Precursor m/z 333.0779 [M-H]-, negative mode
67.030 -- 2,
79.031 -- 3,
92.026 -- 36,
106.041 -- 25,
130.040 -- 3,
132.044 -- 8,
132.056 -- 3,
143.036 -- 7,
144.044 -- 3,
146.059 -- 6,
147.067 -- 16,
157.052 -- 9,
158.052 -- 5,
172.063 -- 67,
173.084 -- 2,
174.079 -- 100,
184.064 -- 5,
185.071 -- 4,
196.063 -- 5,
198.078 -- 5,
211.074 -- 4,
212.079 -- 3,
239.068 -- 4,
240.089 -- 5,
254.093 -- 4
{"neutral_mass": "334.0848", "formula": "C13H14N6O3S", "precursor_ion": "C13H13N6O3S-", "groups": "sulfonamide, pyrazole, pyrimidine", "smiles": "Cc1noc(C)c1S(=O)(=O)Nc1nccc(-c2cnn(C)c2)n1", "instrument": "Bruker timsTOF Pro 2", "collision_energy": "40 eV", "ccs": "172.7"}
